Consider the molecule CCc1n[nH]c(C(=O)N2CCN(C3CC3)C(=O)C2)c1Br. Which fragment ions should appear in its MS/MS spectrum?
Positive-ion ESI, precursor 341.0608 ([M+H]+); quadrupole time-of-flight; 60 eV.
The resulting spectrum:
MZ	Abundance	Annotation
200.9664	100	C6H6BrN2O+
199.9824	21	C6H7BrN3+
185.9425	14	C5H3BrN2O+
183.9510	4	C5H3BrN3+
171.9506	6	C4H3BrN3+
157.9477	8	C4H3BrN2+
130.9136	5
118.9502	4
105.9293	7
97.0762	6	C5H9N2+
92.9339	5
